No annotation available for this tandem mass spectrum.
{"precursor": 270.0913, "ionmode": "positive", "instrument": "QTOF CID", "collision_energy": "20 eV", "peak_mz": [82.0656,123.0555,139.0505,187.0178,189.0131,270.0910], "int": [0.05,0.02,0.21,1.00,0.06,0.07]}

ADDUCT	[M+H-H2O]+
NEUTRAL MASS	287.0940
PRECURSOR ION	C11H16N3O3S+
FRAGMENTS	187.0178 C6H7N2O3S+, 82.0656 C5H8N+
FORMULA	C11H17N3O4S
RDBE	5
GROUPS	amide; alcohol; sulfonamide; pyrrolidine
SMILES	Cn1cc(S(=O)(=O)N2CCC(C)(O)C2)cc1C(N)=O
